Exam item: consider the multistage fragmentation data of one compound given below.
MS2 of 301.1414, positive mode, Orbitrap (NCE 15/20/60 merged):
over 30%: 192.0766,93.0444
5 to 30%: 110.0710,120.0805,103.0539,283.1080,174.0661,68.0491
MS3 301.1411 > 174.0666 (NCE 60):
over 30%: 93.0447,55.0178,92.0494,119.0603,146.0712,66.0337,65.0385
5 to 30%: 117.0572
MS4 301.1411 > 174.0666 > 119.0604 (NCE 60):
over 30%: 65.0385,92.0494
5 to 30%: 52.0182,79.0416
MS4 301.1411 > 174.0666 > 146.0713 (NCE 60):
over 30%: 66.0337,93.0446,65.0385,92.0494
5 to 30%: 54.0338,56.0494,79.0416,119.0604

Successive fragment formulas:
C14H17N6O2+ -(C5H9N3O)-> C9H8N3O+ -(C2HNO)-> C7H7N2+
C14H17N6O2+ -(C5H9N3O)-> C9H8N3O+ -(CO)-> C8H8N3+
Question: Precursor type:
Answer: [M+H]+
Question: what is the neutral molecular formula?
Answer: C14H16N6O2
Question: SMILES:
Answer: O=C(CCC(=O)NN=Cc1ccc[nH]1)NN=Cc1ccc[nH]1
